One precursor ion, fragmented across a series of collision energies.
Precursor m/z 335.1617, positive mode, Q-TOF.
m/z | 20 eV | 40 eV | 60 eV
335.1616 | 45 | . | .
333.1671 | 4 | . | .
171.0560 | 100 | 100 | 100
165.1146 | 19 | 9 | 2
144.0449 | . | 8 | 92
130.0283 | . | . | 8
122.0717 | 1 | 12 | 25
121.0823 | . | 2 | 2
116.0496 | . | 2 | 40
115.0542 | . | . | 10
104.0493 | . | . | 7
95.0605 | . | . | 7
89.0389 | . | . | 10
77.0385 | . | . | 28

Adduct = [M+H]+
Formula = C18H18N6O
Smiles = O=C(c1c[nH]nc1-c1ccccc1)N1CCN(c2cnccn2)CC1
